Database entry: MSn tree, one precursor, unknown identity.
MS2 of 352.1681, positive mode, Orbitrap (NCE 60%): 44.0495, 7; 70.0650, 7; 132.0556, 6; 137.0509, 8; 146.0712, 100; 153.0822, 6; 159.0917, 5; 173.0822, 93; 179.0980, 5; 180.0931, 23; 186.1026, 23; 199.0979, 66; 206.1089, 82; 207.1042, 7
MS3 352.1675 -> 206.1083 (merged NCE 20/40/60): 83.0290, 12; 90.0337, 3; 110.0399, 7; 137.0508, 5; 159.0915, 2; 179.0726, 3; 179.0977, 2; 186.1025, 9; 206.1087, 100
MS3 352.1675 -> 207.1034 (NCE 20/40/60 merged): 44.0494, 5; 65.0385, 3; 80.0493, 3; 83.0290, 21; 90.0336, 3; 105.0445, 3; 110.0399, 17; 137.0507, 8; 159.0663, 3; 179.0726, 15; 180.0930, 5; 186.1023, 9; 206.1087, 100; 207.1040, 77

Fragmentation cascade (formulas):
C18H19FN7+ -(C7H6N4)-> C11H13FN3+
C18H19FN7+ -(C8H7N3)-> C10H12FN4+
How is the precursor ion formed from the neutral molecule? [M+H]+. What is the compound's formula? C18H18FN7. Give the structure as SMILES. Fc1c(C2CC2)ncnc1N1CCN(c2ncnc3cnccc23)CC1.
